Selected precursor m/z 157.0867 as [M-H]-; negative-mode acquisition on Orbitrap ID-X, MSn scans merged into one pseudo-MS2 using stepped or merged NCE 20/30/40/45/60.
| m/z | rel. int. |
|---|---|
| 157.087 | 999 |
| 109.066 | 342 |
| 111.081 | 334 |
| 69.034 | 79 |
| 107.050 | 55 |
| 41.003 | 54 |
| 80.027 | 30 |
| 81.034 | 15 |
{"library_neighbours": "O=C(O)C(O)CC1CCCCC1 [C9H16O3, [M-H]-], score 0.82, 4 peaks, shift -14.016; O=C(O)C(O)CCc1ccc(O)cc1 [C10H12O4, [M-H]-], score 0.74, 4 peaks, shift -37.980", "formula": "C8H14O3", "fragments": "111.081 C7H11O-, 109.066 C7H9O-, 107.050 C7H7O-, 69.034 C4H5O-, 41.003 C2HO-", "smiles": "CC1CCC(O)(C(=O)O)CC1", "name": "1-hydroxy-4-methylcyclohexane-1-carboxylic acid"}
